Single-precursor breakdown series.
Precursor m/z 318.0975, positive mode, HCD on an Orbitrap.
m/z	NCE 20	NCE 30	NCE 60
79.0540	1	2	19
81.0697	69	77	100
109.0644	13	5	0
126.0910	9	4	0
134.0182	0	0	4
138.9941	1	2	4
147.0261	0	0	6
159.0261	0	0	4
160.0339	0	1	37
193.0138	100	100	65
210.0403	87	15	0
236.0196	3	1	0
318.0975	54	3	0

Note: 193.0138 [C10H9S2+] is the top peak at low CE, replaced by 81.0697 [C6H9+] once the energy is high.
{"adduct": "[M+H]+", "fragments": "210.0403 C10H12NS2+; 193.0138 C10H9S2+; 109.0644 C7H9O+; 81.0697 C6H9+; 79.0540 C6H7+", "formula": "C17H19NOS2", "smiles": "O=C(NCCc1ccc(-c2cccs2)s1)C1CC=CCC1"}
